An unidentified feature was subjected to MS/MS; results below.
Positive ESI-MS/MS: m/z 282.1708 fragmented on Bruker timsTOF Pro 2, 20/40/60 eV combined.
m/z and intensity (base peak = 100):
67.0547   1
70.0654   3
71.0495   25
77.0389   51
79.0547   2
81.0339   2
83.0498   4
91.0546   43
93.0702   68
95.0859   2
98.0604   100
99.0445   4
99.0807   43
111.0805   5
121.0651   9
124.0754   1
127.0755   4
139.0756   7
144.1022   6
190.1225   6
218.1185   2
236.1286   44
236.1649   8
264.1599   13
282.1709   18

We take [M+H]+, so the intact neutral weighs 282.1708 - 1.0073 = 281.1635 Da.
Neutral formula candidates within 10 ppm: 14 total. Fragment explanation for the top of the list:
C8H23N7O2S +0.5 ppm, 57%
C15H23NO4 +2.9 ppm, 98%
C13H20FN5O -5.9 ppm, 80%
C9H24N5O3P +6.6 ppm, 55%
We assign C15H23NO4, which fits the MS/MS peaks best (+2.9 ppm; RDBE = 5).
Assign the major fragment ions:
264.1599 C15H22NO3+, loss of water (H2O)
236.1286 C13H18NO3+, loss of ethanol (C2H6O)
121.0651 C8H9O+, loss of C7H15NO3
99.0807 C6H11O+, loss of C9H13NO3
98.0604 C5H8NO+, loss of C10H16O3
93.0702 C7H9+, loss of C8H15NO4
91.0546 C7H7+, loss of C8H17NO4
77.0389 C6H5+, loss of C9H19NO4
71.0495 C4H7O+, loss of C11H17NO3
Fragment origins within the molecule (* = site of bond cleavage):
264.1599 *C(=O)C1CC2CC(NC(=O)C3(OCC)CCC3)C2C1
236.1286 *C1(C(=O)NC2CC3CC(C(=O)O)CC32)CCC1
121.0651 *C(=O)C1CC2CC(*)C2C1
99.0807 *C1(OCC)CCC1
In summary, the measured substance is CCOC1(C(=O)NC2CC3CC(C(=O)O)CC32)CCC1, of composition C15H23NO4.
WARNING: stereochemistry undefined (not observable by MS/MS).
